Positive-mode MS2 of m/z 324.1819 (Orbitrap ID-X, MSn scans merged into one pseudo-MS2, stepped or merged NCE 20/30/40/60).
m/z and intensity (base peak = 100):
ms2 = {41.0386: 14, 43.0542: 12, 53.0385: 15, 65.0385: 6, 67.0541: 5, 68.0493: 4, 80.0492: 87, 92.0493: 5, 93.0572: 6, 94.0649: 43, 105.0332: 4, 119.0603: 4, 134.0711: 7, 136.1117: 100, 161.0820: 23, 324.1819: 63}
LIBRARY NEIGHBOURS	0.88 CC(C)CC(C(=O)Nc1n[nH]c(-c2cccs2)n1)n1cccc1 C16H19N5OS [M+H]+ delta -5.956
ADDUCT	[M+H]+
CANDIDATE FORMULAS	C18H21N5O (0.0 ppm), C10H22F5N5O (+0.5 ppm), C13H21F4N5 (+4.1 ppm), C17H25NO5 (+4.2 ppm), C15H27F2NO2S (+4.8 ppm); 11 CHNOPSFCl formulas within 5 ppm
FORMULA	C18H21N5O
PRECURSOR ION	C18H22N5O+
SMILES	c1n[nH]c(-c2cccc(NC(=O)C(CC(C)C)n3cccc3)c2)n1
